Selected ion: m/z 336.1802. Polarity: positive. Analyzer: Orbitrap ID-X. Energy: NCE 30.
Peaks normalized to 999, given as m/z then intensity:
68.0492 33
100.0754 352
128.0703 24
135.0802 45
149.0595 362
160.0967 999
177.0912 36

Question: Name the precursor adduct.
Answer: [M+H]+
Question: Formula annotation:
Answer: C18H25NO5
Question: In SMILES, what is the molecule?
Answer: CCOc1ccccc1CCC(=O)N1CC(OC)CC1C(=O)OC
